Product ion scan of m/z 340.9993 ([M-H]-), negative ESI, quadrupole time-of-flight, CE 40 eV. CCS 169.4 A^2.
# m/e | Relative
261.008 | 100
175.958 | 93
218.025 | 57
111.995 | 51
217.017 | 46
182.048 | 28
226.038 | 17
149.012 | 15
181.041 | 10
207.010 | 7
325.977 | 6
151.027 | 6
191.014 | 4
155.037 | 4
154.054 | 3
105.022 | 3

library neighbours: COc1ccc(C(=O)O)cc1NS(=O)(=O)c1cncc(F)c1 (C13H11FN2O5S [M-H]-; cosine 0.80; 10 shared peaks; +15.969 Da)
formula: C13H11ClN2O5S
neutral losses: CH3 (a methyl radical) to 325.977
groups: carboxylic acid, methoxy, aniline nitrogen, sulfonamide, benzene ring, pyridine, aryl chloride
name: 3-(5-chloropyridine-3-sulfonamido)-4-methoxybenzoic acid
smiles: COc1ccc(C(=O)O)cc1NS(=O)(=O)c1cncc(Cl)c1
